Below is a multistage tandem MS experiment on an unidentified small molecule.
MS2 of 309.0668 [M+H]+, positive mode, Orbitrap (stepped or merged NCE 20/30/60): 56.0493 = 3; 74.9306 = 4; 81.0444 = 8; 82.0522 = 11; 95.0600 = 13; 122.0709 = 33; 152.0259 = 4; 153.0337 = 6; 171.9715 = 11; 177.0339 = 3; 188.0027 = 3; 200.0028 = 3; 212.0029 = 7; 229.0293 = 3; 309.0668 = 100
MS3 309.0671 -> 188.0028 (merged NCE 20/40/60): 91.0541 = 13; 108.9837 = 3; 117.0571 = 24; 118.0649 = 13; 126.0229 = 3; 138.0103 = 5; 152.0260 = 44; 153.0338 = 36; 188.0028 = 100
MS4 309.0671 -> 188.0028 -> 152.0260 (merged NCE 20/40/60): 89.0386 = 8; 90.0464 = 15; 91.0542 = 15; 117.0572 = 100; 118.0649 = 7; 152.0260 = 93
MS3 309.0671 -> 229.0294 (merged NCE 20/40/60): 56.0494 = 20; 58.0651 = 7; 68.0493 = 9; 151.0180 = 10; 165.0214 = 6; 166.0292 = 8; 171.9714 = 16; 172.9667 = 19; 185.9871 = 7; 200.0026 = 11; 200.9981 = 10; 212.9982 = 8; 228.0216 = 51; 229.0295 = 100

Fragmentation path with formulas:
C14H15Cl2N4+ -(C6H7N3)-> C8H8Cl2N+ -(ClH)-> C8H7ClN+
C14H15Cl2N4+ -(C4H4N2)-> C10H11Cl2N2+
formula	C14H14Cl2N4
smiles	Clc1ccc(N2CCN(c3cnccn3)CC2)cc1Cl
